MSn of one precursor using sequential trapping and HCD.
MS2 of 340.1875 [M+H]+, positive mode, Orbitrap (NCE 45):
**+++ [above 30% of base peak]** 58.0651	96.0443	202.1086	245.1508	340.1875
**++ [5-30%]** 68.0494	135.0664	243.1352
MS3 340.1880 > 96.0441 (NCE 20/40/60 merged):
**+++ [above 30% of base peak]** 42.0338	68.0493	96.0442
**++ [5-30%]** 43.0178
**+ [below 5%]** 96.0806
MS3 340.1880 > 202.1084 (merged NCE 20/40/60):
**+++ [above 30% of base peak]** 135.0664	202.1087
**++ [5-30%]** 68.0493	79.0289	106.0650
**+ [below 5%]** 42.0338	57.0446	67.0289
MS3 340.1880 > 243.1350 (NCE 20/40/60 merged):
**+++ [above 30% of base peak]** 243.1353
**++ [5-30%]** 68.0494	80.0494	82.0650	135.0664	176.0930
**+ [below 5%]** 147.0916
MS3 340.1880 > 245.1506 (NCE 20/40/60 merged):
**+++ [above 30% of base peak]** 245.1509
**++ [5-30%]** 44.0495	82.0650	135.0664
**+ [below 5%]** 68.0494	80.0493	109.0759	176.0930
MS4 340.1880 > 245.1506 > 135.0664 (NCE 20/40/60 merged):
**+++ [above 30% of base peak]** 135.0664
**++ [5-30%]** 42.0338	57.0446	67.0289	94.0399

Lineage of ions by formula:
C17H22N7O+ -(C12H16N6)-> C5H6NO+
C17H22N7O+ -(C7H10N2O)-> C10H12N5+
C17H22N7O+ -(C5H7NO)-> C12H15N6+
C17H22N7O+ -(C5H5NO)-> C12H17N6+ -(C6H10N2)-> C6H7N4+
formula	C17H21N7O
smiles	n1c(N2CC3CN(Cc4cc(C)no4)CC3C2)ccc2nnc(C)n12
